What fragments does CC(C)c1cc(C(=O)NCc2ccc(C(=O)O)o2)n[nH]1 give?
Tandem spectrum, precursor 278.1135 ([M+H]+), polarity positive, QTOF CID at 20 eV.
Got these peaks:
278.1137	2	C13H16N3O4+
261.0875	4	C13H13N2O4+
260.1032	5	C13H14N3O3+
137.0717	13	C7H9N2O+
125.0241	100	C6H5O3+
97.0290	3	C5H5O2+
Ion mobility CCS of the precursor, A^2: 163.5
